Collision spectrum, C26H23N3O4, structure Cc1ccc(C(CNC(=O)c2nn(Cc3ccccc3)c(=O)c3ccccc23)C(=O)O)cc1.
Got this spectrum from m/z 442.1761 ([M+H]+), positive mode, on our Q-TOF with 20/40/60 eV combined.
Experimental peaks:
<91.0548, 100>
<102.0343, 6>
<115.0552, 5>
<117.0705, 31>
<130.0296, 42>
<145.0657, 8>
<178.0775, 3>
<179.0864, 5>
<207.0799, 4>
<235.0878, 9>
<263.0825, 90>
<281.0929, 5>
<292.1088, 48>
<378.1602, 3>
<396.1713, 52>
<424.1662, 15>
<442.1763, 18>
